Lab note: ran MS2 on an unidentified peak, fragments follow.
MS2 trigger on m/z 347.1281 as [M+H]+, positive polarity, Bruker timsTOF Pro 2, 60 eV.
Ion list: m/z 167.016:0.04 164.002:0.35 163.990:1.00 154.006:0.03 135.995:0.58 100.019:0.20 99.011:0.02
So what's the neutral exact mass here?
346.1197
Identify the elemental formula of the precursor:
C17H20ClN4O2+
Main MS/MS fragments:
163.990 C8H3ClNO+; 135.995 C7H3ClN+; 100.019 C7H2N+
Deduce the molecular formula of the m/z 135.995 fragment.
C7H3ClN+
Which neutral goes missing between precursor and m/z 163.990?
C9H17N3O
State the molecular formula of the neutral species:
C17H19ClN4O2
Count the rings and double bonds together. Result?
10
Substructures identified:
amide; nitrile; urea; benzene ring; piperidine; aryl chloride
2D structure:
CC(C)N1C(=O)NC2CN(C(=O)c3cc(C#N)ccc3Cl)CCC21
